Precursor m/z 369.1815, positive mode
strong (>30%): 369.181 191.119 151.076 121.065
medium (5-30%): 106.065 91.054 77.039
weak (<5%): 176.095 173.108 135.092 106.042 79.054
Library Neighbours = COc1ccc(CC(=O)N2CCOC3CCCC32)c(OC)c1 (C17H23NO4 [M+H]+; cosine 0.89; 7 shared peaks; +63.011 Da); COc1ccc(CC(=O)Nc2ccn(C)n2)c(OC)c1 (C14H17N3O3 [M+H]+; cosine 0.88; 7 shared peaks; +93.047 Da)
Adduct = [M+H]+
Neutral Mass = 368.1736
Formula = C21H24N2O4
Fragments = 191.119 C11H15N2O+, 151.076 C9H11O2+, 121.065 C8H9O+, 106.065 C7H8N+, 91.054 C7H7+
Diagnostic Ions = 121.065 = methoxybenzyl, 91.054 = benzyl/tropylium, 77.039 = phenyl
Rdbe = 11
Groups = amide, lactam, methoxy, benzene ring
Name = 2-(2,4-dimethoxyphenyl)-N-[3-methyl-4-(2-oxopyrrolidin-1-yl)phenyl]acetamide
Smiles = COc1ccc(CC(=O)Nc2ccc(N3CCCC3=O)c(C)c2)c(OC)c1
Instrument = Bruker timsTOF Pro 2
Collision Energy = stepped 20/40/60 eV
Ccs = 199.8
